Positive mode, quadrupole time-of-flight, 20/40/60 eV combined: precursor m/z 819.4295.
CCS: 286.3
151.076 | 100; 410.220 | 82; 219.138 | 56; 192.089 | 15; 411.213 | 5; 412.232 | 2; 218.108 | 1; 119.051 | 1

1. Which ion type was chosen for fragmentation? [2M+H]+
2. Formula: C22H27N5O3
3. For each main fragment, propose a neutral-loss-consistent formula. 410.220 C22H28N5O3+, 219.138 C14H19O2+, 192.089 C8H10N5O+, 151.076 C9H11O2+
4. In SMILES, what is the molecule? c1(OC2CCCC2)ccc(C(C)NC(=O)c2nc3nc(C)cc(C)n3n2)cc1OC
